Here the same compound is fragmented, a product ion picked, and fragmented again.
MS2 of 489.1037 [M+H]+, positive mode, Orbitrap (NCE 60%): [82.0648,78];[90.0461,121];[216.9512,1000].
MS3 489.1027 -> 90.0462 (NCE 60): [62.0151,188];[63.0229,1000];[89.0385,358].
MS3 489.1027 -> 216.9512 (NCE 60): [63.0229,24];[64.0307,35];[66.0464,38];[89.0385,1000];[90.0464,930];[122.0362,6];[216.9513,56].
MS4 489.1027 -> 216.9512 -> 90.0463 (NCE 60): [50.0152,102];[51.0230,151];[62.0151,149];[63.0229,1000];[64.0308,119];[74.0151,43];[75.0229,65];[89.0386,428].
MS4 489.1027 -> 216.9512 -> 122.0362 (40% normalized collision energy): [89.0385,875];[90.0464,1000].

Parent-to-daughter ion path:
C23H26IN2O2+ -(C16H20IN2O2)-> C7H6+
C23H26IN2O2+ -(C16H20N2O2)-> C7H6I+ -(I)-> C7H6+
- Based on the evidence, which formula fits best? C23H25IN2O2
- What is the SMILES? c1cc(I)ccc1CN1CCC(C2(c3ccccc3)CCC(=O)NC2=O)CC1
- Best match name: mAChR-IN-1
